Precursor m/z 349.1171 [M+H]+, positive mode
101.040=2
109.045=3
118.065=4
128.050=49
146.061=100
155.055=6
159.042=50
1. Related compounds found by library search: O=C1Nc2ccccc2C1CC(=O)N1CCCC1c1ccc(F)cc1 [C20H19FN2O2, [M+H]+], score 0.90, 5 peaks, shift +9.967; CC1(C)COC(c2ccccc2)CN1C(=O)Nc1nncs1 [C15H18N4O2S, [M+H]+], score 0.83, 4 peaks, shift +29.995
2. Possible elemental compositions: C12H20N4O6S (-1.5 ppm), C10H14F2N8O4 (-2.3 ppm), C13H26Cl2O6 (-2.4 ppm), C18H15F3N2O2 (+3.6 ppm); 95 CHNOPSFCl formulas within 10 ppm
3. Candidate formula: C18H15F3N2O2
4. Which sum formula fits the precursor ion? C18H16F3N2O2+
5. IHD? 11
6. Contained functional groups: amide; lactam; benzene ring; trifluoromethyl
7. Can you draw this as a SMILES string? O=C1CC(C(=O)NCc2ccc(C(F)(F)F)cc2)c2ccccc2N1
8. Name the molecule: 2-oxo-N-{[4-(trifluoromethyl)phenyl]methyl}-1,2,3,4-tetrahydroquinoline-4-carboxamide
9. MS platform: Bruker timsTOF Pro 2
10. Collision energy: 40 eV
